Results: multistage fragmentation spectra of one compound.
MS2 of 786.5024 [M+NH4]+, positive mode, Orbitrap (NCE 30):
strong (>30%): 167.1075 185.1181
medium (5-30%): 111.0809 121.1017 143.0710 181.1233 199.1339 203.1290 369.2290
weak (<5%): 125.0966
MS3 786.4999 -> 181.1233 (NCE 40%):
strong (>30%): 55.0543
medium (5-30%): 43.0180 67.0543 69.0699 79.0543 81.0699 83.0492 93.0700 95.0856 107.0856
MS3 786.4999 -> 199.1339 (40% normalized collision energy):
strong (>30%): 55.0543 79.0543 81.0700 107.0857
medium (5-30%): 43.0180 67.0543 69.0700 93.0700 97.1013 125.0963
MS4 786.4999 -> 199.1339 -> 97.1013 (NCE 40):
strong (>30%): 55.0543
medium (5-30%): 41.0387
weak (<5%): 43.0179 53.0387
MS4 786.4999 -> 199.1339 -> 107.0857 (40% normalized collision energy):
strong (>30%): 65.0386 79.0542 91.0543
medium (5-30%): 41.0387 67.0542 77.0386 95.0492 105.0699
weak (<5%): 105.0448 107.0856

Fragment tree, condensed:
C41H72NO13+ -(C30H55NO11)-> C11H17O2+
C41H72NO13+ -(C30H53NO10)-> C11H19O3+ -(C4H6O3)-> C7H13+
C41H72NO13+ -(C30H53NO10)-> C11H19O3+ -(C3H8O3)-> C8H11+
Identify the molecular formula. C41H68O13
Suggested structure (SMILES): CCC(O)CC1CCC(C(C)C(=O)OC(C)CC2CCC(C(C)C(=O)OC(C)CC3CCC(C(C)C(=O)OC(C)CC4CCC(C(C)C(=O)O)O4)O3)O2)O1
